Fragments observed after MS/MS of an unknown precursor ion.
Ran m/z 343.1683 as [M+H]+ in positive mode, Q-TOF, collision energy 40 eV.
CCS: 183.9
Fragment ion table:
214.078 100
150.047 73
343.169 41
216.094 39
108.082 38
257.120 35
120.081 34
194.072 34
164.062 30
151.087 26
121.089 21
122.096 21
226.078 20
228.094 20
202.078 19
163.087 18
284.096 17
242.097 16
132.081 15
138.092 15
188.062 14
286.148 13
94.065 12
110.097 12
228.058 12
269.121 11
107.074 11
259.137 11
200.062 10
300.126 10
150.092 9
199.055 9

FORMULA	C17H19FN6O
SMILES	Cc1noc(C23CCN(C)CC2CN(c2ncc(C#N)cc2F)C3)n1
